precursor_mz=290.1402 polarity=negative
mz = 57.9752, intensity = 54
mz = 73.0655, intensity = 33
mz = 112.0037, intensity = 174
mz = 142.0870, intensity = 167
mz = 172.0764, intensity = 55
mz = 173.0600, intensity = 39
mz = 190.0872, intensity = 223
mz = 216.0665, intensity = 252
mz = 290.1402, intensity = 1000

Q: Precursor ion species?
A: [M-H]-
Q: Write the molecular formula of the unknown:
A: C16H21NO4
Q: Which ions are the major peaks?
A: 216.0665 C12H10NO3-, 190.0872 C11H12NO2-, 112.0037 C4H2NO3-
Q: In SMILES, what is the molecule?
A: CC(C)(C)OC(=O)N1CC(c2ccccc2)CC1C(=O)O
Q: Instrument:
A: Orbitrap ID-X
Q: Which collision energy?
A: NCE 20%
